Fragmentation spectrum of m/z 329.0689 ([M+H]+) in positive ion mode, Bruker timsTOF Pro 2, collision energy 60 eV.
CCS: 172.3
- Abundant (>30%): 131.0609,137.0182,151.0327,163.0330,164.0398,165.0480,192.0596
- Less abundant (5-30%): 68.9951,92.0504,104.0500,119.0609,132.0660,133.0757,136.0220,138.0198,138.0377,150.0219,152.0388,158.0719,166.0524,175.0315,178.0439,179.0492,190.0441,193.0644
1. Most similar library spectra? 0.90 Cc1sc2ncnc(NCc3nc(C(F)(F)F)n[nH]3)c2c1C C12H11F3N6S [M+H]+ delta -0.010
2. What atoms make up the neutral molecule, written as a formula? C13H11F3N4OS
3. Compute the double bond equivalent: 9
4. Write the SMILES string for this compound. c12ncnc(NCc3cc(C(F)(F)F)on3)c1c(C)c(C)s2
